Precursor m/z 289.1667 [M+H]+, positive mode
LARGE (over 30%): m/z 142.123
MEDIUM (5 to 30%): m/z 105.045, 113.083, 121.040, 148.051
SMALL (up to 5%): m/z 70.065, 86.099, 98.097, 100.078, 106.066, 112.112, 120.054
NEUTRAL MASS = 288.1586
FORMULA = C15H20N4O2
PRECURSOR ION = C15H21N4O2+
FRAGMENTS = 148.051 C7H6N3O+, 142.123 C8H16NO+, 121.040 C6H5N2O+
DIAGNOSTIC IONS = 100.078 = methylene-morpholinium
SMILES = CCC1CN(C(C)c2nc(-c3ccncc3)no2)CCO1
INSTRUMENT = Bruker timsTOF Pro 2
COLLISION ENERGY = 40 eV
CCS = 180.3
